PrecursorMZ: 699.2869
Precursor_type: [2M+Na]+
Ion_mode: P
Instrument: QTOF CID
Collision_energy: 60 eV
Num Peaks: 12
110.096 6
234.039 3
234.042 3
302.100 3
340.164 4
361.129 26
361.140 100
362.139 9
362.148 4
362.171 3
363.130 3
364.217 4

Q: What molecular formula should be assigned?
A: C17H18N6O2
Q: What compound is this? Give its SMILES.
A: N#Cc1cccnc1-n1cc(NC(=O)N2CCC3CCC(O)C32)cn1
